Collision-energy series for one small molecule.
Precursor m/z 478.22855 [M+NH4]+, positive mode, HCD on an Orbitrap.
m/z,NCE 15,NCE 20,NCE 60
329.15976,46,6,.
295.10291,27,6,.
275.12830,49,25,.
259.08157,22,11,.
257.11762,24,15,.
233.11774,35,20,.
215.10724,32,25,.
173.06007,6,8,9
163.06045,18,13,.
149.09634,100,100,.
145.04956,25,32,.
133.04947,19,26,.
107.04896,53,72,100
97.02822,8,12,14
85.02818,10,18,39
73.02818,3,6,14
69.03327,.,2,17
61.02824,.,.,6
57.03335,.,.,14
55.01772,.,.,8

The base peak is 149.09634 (C10H13O+) when the collision energy is low and 107.04896 (C7H7O+) when it is high.
fragments	329.15976 C16H25O7+; 295.10291 C11H19O9+; 275.12830 C16H19O4+; 259.08157 C11H15O7+; 257.11762 C16H17O3+; 233.11774 C14H17O3+; 215.10724 C14H15O2+; 163.06045 C6H11O5+
formula	C21H32O11
class	Lipids and lipid-like molecules > Fatty Acyls > Fatty acyl glycosides
smiles	CC(CCc1ccc(O)cc1)OC1OC(COC2OC(CO)C(O)C2O)C(O)C(O)C1O
name	6''-Arabinosylrhododendrin
